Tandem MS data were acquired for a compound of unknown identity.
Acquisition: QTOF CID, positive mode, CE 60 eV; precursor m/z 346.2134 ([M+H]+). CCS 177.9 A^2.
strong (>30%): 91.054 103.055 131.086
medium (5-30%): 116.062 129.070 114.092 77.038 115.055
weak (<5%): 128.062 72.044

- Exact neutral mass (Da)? 345.2052
- Main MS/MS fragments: 131.086 C10H11+, 129.070 C10H9+, 116.062 C9H8+, 115.055 C9H7+, 114.092 C6H12NO+, 103.055 C8H7+, 91.054 C7H7+, 77.038 C6H5+
- m/z 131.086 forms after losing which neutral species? C9H17N3O3
- Suggest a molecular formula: C19H27N3O3
- Count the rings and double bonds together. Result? 8
- What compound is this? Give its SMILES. O=C(CNC(=O)C1(c2ccccc2)CCC1)NCCN1CCOCC1
